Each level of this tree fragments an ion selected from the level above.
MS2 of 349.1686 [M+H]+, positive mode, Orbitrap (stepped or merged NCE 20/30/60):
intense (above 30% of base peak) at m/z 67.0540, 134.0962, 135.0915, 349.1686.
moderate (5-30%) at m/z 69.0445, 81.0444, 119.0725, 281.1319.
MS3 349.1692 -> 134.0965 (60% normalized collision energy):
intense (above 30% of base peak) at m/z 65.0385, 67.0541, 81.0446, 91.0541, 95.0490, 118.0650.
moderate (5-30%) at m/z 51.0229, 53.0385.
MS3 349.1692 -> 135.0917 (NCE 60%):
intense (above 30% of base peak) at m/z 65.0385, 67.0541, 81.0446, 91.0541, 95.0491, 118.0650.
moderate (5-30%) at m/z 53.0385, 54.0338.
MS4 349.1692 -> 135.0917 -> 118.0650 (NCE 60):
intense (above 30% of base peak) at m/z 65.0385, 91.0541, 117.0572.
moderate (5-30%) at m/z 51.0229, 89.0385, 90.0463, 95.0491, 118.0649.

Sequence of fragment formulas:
C17H25N4O2S+ -(C8H13N3O2S)-> C9H12N+
C17H25N4O2S+ -(C9H14N2O2S)-> C8H11N2+ -(H3N)-> C8H8N+
Q: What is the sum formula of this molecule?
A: C17H24N4O2S
Q: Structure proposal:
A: Cc1ccc(S(=O)(=O)NC2CC(Cn3cccn3)C2)cc1N(C)C
